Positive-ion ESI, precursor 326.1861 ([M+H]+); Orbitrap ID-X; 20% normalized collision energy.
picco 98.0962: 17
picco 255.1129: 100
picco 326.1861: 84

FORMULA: C19H23N3O2
PRECURSOR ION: C19H24N3O2+
FRAGMENTS: 255.1129 C15H15N2O2+; 98.0962 C6H12N+
GROUPS: amide; tertiary amine; benzene ring; pyridine; pyrrolidine
SMILES: O=C(NCc1ccccc1)c1ccc(=O)n(CCN2CCCC2)c1
NAME: N-BENZYL-6-OXO-1-[2-(PYRROLIDIN-1-YL)ETHYL]-1,6-DIHYDROPYRIDINE-3-CARBOXAMIDE
